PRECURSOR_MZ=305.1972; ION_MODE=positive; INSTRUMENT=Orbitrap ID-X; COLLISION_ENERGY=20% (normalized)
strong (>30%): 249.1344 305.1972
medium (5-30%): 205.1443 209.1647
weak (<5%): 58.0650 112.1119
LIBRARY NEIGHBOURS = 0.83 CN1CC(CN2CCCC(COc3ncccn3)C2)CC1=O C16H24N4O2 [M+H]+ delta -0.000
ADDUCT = [M+H]+
FORMULA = C16H24N4O2
FRAGMENTS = 249.1344 C12H17N4O2+; 205.1443 C11H17N4+
SMILES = CCOC(=O)NC1CCN(c2ncnc3c2CCCC3)CC1
